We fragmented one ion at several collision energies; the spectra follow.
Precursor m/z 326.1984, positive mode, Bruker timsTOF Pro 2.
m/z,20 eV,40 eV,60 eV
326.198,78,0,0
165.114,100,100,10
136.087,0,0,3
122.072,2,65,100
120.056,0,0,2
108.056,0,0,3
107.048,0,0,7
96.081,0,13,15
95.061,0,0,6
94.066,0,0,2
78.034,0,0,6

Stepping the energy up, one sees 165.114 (C8H13N4+) lose its lead to 122.072 (C6H8N3+).
1. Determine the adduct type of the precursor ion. [M+H]+
2. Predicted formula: C18H23N5O
3. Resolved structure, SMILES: CC1Cc2ccccc2N1C(=O)CN1CCC(c2nnc[nH]2)CC1
